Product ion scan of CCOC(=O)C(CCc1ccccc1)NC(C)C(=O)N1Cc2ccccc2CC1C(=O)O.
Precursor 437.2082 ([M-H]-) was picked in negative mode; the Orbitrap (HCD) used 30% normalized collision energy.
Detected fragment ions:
strong (>30%): 176.0716 [C10H10NO2-] 188.1080 [C12H14NO-] 319.1805 [C21H23N2O-]
medium (5-30%): 71.0137 [C3H3O2-] 91.0553 [C7H7-] 130.0663 [C9H8N-] 186.0923 [C12H12NO-] 225.1029 [C14H13N2O-] 243.1134 [C14H15N2O2-] 329.1649 [C22H21N2O-] 347.1753 [C22H23N2O2-] 437.2066 [C25H29N2O5-]
